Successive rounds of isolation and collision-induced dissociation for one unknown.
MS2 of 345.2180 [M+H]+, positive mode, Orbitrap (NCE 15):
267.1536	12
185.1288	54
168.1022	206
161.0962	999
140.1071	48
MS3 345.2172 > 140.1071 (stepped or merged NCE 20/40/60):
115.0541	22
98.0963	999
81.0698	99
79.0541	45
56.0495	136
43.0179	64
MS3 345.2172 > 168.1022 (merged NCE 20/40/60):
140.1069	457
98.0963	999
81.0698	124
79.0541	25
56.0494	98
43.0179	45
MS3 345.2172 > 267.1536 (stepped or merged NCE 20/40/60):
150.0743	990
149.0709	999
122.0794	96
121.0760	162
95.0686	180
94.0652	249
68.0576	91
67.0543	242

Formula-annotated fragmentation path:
C20H29N2O3+ -(C12H15NO2)-> C8H14NO+
C20H29N2O3+ -(C11H15NO)-> C9H14NO2+
Elemental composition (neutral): C20H28N2O3
Structure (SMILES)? CCc1cccc2c1OCCC2NC(=O)C1(NC(C)=O)CCCCC1
